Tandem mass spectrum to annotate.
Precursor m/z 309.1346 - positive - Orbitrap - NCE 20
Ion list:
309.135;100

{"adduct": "[M+H]+", "formula": "C17H16N4O2", "smiles": "Cc1cc(C)n(-c2ccc(C(=O)Nc3ccc(O)cc3)cn2)n1", "name": "6-(3,5-DIMETHYL-1H-PYRAZOL-1-YL)-N-(4-HYDROXYPHENYL)PYRIDINE-3-CARBOXAMIDE"}
